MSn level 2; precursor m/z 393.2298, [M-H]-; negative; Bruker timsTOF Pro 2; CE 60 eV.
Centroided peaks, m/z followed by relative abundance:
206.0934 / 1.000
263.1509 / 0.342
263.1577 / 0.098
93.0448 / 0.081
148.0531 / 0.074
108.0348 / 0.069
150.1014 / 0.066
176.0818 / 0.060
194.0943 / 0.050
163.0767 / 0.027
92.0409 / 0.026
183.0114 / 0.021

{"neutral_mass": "394.2369", "precursor_ion": "C23H29N4O2-", "formula": "C23H30N4O2", "rdbe": "11", "groups": "amide; tertiary amine; benzene ring; piperidine; morpholine; pyrazole", "smiles": "O=C(c1c[nH]nc1C1CCCN(C2CCCc3ccccc32)C1)N1CCOCC1"}
